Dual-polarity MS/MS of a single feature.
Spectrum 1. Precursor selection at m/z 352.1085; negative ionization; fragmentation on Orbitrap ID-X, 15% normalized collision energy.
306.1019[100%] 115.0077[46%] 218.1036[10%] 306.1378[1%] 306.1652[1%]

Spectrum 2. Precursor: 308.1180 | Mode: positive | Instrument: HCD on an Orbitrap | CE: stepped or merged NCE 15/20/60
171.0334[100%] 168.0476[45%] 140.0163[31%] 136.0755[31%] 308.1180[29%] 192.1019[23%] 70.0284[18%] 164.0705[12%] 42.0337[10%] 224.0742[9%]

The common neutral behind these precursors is 307.1103 from 352.1085 as [M+HCOO]-; 307.1107 from 308.1180 as [M+H]+.
formula	C13H17N5O2S
fragments	from the [M+H]+ precursor, 192.1019 C11H14NO2+; 171.0334 C5H7N4OS+; 168.0476 C8H10NOS+; 136.0755 C8H10NO+; 70.0284 C3H4NO+
smiles	CCOc1ccc(NC(=O)C(C)Sc2nnnn2C)cc1
